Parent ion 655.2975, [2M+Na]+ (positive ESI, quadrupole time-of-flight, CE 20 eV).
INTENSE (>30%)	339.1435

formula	C16H20N4O3
precursor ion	C32H40N8NaO6+
fragments	339.1435 C16H20N4NaO3+
